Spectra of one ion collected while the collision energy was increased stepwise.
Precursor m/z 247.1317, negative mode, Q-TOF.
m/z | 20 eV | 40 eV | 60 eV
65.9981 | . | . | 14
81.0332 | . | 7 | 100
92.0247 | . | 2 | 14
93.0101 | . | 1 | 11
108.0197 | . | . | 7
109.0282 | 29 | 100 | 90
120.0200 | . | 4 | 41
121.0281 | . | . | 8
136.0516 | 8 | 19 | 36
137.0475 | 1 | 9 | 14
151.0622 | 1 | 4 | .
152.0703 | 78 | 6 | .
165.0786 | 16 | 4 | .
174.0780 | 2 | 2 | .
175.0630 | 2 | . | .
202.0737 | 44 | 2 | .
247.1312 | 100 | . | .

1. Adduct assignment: [M-H]-
2. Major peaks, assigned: 202.0737 C9H8N5O-; 165.0786 C7H9N4O-; 152.0703 C6H8N4O-; 137.0475 C5H5N4O-; 136.0516 C6H6N3O-; 120.0200 C5H2N3O-; 93.0101 C4HN2O-; 92.0247 C4H2N3-
3. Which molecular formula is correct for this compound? C11H16N6O
4. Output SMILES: C(=O)(c1cn[nH]c1NCc1ccnn1C)N(C)C
